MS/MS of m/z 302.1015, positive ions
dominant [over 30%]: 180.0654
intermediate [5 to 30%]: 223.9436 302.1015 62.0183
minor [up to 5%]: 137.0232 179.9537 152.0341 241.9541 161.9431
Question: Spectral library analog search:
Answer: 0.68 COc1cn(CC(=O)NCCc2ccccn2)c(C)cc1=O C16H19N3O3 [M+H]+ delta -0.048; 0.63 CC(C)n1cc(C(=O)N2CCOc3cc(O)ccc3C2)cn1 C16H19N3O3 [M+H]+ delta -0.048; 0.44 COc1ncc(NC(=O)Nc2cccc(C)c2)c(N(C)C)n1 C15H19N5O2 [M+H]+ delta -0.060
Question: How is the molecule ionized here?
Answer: [M+H]+
Question: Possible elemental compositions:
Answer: C17H16FNOS (+1.9 ppm), C16H15NO5 (-2.7 ppm), C9H20FN3O3S2 (+4.0 ppm), C9H15N7O3S (-4.9 ppm); 18 CHNOPSFCl formulas within 5 ppm
Question: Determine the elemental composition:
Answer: C16H15NO5
Question: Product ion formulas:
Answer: 180.0654 C9H10NO3+, 152.0341 C7H6NO3+, 137.0232 C7H5O3+
Question: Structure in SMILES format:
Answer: CCOC(=O)c1ccc(Oc2ccc3c(c2)OCO3)c(N)c1
Question: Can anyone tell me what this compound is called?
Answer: ethyl 3-amino-4-(1,3-benzodioxol-5-yloxy)benzoate
Question: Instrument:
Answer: Orbitrap ID-X
Question: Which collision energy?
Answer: 20% (normalized)
